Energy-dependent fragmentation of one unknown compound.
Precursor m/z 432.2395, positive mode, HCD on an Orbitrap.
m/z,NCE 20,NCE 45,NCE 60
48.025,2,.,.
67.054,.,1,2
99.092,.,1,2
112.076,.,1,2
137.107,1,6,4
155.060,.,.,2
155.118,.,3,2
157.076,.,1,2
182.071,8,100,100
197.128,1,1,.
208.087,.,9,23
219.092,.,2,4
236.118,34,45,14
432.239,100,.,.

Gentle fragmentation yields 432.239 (C25H30N5O2+) as the main ion, while stronger fragmentation makes 182.071 (C11H8N3+) the main ion.
1. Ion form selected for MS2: [M+H]+
2. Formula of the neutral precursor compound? C25H29N5O2
3. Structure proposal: CC(=O)N1CCN(CC#CCOC2CCN(c3nc4ccccc4cc3C#N)CC2)CC1
